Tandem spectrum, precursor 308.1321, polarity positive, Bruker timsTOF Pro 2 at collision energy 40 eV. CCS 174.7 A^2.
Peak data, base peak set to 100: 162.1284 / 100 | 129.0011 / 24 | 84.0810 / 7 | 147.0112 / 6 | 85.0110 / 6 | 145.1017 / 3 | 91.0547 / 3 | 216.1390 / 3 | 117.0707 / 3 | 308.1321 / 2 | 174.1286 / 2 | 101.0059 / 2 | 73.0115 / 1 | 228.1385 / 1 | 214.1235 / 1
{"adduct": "[M+H]+", "formula": "C16H21NO3S", "smiles": "O=C(C1CCS(=O)(=O)C1)N1CCC(c2ccccc2)CC1"}
